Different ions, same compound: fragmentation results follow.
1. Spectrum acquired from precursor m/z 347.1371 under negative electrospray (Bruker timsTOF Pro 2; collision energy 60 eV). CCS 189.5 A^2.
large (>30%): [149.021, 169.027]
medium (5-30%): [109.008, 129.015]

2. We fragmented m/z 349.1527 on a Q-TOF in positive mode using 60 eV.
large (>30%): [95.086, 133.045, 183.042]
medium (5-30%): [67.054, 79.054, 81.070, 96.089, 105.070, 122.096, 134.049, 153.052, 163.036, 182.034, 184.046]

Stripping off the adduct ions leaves 348.1444 from 347.1371 as [M-H]-, 348.1454 from 349.1527 as [M+H]+.
Question: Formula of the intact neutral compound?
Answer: C19H19F3N2O
Question: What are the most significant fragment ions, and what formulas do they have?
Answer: from the [M-H]- precursor, 169.027 C9H4F3-; 149.021 C9H3F2-; 129.015 C9H2F-; 109.008 C9H-
Question: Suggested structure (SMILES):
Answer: N#CC1(CC(=O)NCC#Cc2ccc(C(F)(F)F)cc2)CCCCC1
